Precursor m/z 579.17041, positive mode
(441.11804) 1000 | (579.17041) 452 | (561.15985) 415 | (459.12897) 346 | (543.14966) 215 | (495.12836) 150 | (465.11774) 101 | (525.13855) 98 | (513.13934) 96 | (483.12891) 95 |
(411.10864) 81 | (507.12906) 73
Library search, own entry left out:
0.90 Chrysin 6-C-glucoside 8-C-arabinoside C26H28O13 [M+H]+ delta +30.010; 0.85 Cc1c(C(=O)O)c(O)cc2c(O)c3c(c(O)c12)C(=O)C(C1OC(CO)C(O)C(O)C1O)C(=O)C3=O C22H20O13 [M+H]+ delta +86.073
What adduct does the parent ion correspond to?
[M+H]+
State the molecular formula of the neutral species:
C27H30O14
What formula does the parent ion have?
C27H31O14+
Major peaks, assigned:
561.15985 C27H29O13+; 543.14966 C27H27O12+; 495.12836 C26H23O10+; 459.12897 C23H23O10+; 441.11804 C23H21O9+
Class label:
Flavonoid glycosides
Pathway/superclass/class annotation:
Shikimates and Phenylpropanoids > Flavonoids
Q: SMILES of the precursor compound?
O=c1cc(-c2ccccc2)oc2c(C3OC(CO)C(O)C(O)C3O)c(O)c(C3OC(CO)C(O)C(O)C3O)c(O)c12
Which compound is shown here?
chrisin-6,8-C-glycoside
Instrument:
Orbitrap ID-X
Collision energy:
15% (normalized)
